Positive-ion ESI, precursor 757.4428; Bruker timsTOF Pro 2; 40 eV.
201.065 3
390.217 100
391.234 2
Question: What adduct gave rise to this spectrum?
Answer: [2M+Na]+
Question: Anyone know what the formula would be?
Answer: C22H29N3O2
Question: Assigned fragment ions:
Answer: 201.065 C11H9N2O2+
Question: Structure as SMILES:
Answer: Cc1ccc(CNC(=O)N2CCCC(C)(c3ccccc3)CC2)c(=O)n1C
